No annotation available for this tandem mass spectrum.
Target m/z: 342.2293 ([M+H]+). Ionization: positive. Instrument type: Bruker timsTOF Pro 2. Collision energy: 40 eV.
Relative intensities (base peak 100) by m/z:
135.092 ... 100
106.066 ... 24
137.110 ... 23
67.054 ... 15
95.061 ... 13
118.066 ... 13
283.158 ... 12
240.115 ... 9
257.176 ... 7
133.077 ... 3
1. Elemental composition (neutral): C19H27N5O
2. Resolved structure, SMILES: CC(C)NC(=O)Nc1ccc(CNC2CCCc3c2cnn3C)cc1
3. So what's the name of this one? 1-(4-{[(1-methyl-4,5,6,7-tetrahydro-1H-indazol-4-yl)amino]methyl}phenyl)-3-(propan-2-yl)urea
